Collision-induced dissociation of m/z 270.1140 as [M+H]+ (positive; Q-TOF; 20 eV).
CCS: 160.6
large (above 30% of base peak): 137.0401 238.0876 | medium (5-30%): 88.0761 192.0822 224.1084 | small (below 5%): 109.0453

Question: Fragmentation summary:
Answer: 238.0876 C12H13FNO3+, 224.1084 C12H15FNO2+, 192.0822 C11H11FNO+, 137.0401 C8H6FO+, 109.0453 C7H6F+, 88.0761 C4H10NO+
Question: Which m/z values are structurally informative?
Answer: 109.0453 = fluorobenzyl
Question: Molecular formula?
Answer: C13H16FNO4
Question: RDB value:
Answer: 6
Question: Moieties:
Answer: carboxylic acid, amide, methoxy, benzene ring, aryl fluoride
Question: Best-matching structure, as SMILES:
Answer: COCC(C)(NC(=O)c1cc(C)cc(F)c1)C(=O)O
